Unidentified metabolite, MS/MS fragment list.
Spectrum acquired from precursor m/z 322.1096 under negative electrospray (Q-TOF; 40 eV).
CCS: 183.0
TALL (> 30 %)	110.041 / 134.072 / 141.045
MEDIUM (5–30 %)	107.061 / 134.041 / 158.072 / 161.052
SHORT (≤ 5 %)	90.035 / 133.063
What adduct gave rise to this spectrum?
[M-H]-
Which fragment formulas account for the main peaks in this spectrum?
161.052 C9H6FN2-; 141.045 C9H5N2-; 134.072 C7H8N3-
The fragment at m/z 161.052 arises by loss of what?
C8H7N3O
Which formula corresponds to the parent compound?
C17H14FN5O
Groups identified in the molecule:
amide; benzene ring; pyrazole; pyrimidine; aryl fluoride
Q: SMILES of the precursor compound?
O=C(Nc1cnc(C2CC2)nc1)c1cnn(-c2ccccc2F)c1
